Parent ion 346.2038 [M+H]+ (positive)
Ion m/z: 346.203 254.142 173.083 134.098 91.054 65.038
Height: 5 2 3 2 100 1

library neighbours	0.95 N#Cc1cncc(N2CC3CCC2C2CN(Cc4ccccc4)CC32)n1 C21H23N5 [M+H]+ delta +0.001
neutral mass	345.1953
candidate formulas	C15H25F2N5O2 (-3.2 ppm), C21H23N5 (+3.4 ppm), C10H25F2N7O4 (+8.4 ppm); 27 CHNOPSFCl formulas within 10 ppm
formula	C21H23N5
groups	tertiary amine, nitrile, benzene ring, piperidine, pyrrolidine
smiles	N#Cc1nccnc1N1CC2CCC1C1CN(Cc3ccccc3)CC21
name	3-{4-benzyl-4,8-diazatricyclo[5.2.2.0,2,6]undecan-8-yl}pyrazine-2-carbonitrile
instrument	Bruker timsTOF Pro 2
collision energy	40 eV
ccs	189.2
